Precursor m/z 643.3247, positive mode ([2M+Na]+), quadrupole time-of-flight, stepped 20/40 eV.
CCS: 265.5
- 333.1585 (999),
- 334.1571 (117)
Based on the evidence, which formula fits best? C19H22N2O2. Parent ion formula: C38H44N4NaO4+. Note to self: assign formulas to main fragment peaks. 333.1585 C19H22N2NaO2+. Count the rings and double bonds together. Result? 10.
